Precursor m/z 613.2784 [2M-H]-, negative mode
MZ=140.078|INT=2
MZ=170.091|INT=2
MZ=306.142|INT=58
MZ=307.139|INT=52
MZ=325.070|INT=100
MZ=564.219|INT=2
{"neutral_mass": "307.1420", "formula": "C16H21NO5", "instrument": "Bruker timsTOF Pro 2", "collision_energy": "20 eV", "ccs": "235.1"}
